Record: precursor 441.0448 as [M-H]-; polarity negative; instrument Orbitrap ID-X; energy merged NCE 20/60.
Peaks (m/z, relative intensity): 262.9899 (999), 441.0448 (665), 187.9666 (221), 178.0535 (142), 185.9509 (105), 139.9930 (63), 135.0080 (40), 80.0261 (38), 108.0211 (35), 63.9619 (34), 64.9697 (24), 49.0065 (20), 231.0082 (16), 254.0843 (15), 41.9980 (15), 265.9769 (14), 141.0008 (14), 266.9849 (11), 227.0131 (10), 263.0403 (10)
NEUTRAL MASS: 442.0521
PRECURSOR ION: C19H19Cl2N2O4S-
FRAGMENTS: 187.9666 C7H4Cl2NO-, 178.0535 C6H12NO3S-, 63.9619 O2S-
FORMULA: C19H20Cl2N2O4S
RDBE: 10
GROUPS: amide, sulfonamide, benzene ring, morpholine, aryl chloride
SMILES: C1(C)CN(S(=O)(=O)c2ccc(C(=O)Nc3cc(Cl)cc(Cl)c3)cc2)CC(C)O1
